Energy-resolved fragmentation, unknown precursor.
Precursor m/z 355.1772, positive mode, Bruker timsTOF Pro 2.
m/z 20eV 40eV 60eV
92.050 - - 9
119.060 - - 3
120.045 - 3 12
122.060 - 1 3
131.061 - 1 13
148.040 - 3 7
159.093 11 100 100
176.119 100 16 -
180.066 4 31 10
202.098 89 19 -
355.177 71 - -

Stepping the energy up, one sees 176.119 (C10H14N3+) lose its lead to 159.093 (C10H11N2+).
1. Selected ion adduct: [M+H]+
2. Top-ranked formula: C19H22N4O3
3. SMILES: C(CCc1nc2ccccc2[nH]1)NC(=O)c1[nH]c(C)c(C(=O)OC)c1C
4. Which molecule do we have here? methyl 5-{[3-(1H-1,3-benzodiazol-2-yl)propyl]carbamoyl}-2,4-dimethyl-1H-pyrrole-3-carboxylate
